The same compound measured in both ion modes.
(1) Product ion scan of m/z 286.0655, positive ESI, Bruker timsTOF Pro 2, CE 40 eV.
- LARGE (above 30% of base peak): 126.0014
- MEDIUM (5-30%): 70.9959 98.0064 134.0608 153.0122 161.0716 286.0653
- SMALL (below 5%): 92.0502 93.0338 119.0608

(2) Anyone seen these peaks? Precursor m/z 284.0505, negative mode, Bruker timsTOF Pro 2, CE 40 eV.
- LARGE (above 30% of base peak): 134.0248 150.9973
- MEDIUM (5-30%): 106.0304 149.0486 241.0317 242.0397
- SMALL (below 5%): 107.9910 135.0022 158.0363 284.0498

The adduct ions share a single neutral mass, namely 285.0582 from 286.0655 as [M+H]+; 285.0578 from 284.0505 as [M-H]-.
1. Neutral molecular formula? C14H11N3O2S
2. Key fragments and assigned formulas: from the [M-H]- precursor, 242.0397 C12H8N3OS-; 150.9973 C6H3N2OS-; 149.0486 C8H7NO2-; 134.0248 C7H4NO2-; 106.0304 C6H4NO-
3. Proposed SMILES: CC(=O)Nc1ccc(Oc2ncnc3ccsc23)cc1
